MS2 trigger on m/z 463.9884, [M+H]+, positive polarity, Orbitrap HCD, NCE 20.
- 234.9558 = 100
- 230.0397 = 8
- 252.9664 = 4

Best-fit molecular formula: C15H9ClF6NO5P
Formula, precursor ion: C15H10ClF6NO5P+
Neutral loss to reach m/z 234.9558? C8H5F6N
Substructure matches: amide, phosphate, benzene ring, trifluoromethyl, aryl chloride
Putative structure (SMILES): O=C(Nc1cc(C(F)(F)F)cc(C(F)(F)F)c1)c1cc(Cl)ccc1OP(=O)(O)O
